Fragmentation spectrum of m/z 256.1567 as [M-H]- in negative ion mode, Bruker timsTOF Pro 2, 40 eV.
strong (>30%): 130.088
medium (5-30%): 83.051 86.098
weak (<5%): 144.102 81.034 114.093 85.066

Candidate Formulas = C11H20FN5O (-4.7 ppm), C13H23NO4 (+4.9 ppm), C13H24ClN3 (-7.4 ppm); 5 CHNOPSFCl formulas within 10 ppm
Formula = C13H23NO4
Groups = carboxylic acid; amide
Smiles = CC(C)(C)C(NC(=O)COC1CCCC1)C(=O)O
